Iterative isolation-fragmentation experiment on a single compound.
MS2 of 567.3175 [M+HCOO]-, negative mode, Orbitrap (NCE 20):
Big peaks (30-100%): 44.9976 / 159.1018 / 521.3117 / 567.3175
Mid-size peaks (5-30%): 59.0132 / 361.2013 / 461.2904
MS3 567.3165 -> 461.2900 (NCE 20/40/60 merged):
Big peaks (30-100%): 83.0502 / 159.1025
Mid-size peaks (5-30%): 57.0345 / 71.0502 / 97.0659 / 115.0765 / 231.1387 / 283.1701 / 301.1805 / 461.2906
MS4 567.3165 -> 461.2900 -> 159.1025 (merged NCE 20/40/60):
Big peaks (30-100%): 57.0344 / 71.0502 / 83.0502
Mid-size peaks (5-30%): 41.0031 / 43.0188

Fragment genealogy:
C30H47O10- -(C3H6O4)-> C27H41O6- -(C19H26O3)-> C8H15O3-
formula: C29H46O8
class: Lipids and lipid-like molecules / Steroids and steroid derivatives
name: 3-O-Acetyl-20-hydroxyecdysone
smiles: CC(=O)OC1CC2C(=O)C=C3C(CCC4(C)C(C(C)(O)C(O)CCC(C)(C)O)CCC34O)C2(C)CC1O
